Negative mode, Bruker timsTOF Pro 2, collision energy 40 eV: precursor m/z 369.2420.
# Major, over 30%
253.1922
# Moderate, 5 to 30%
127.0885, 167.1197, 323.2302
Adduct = [M+HCOO]-
Candidate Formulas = C13H30F2N6O (-3.5 ppm), C18H32N2O3 (+7.7 ppm), C20H33FO2 (-8.2 ppm); 10 CHNOPSFCl formulas within 10 ppm
Formula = C18H32N2O3
Groups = amide, piperidine
Smiles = CCCC(=O)N1CCCC(C(=O)NC(CC)C2CCOCC2)C1
